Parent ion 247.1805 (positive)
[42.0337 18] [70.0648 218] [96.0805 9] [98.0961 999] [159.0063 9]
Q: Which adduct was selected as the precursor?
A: [M+H]+
Q: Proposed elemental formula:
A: C15H22N2O
Q: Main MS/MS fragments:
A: 98.0961 C6H12N+, 70.0648 C4H8N+
Q: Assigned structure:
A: C1CCCC(C(=O)Nc2c(C)cccc2C)N1C
Q: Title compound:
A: mepivacaine
Q: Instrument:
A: Orbitrap ID-X
Q: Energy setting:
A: NCE 60
